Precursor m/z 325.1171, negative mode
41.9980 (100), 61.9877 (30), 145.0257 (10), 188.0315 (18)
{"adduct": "[M-H]-", "formula": "C16H17F3N2O2", "diagnostic_ions": "41.9980 = cyanate", "smiles": "Cn1cccc1C(O)CCNC(=O)c1cccc(C(F)(F)F)c1", "instrument": "Orbitrap ID-X", "collision_energy": "60% (normalized)"}
